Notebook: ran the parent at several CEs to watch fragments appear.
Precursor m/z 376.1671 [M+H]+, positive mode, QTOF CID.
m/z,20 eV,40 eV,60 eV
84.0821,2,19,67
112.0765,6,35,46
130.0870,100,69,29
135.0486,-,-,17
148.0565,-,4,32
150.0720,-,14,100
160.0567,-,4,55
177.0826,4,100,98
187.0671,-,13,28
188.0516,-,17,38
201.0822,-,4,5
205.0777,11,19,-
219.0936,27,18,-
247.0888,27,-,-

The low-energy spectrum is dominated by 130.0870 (C6H12NO2+), the high-energy spectrum by 150.0720 (C9H9FN+).
fragments: 247.0888 C13H12FN2O2+, 219.0936 C12H12FN2O+, 205.0777 C11H10FN2O+, 188.0516 C11H7FNO+, 187.0671 C11H8FN2+, 177.0826 C10H10FN2+, 160.0567 C10H7FN+, 150.0720 C9H9FN+
formula: C19H22FN3O4
name: 1-[2-acetamido-3-(6-fluoro-1H-indol-3-yl)propanoyl]piperidine-3-carboxylic acid
smiles: CC(=O)NC(Cc1c[nH]c2cc(F)ccc12)C(=O)N1CCCC(C(=O)O)C1
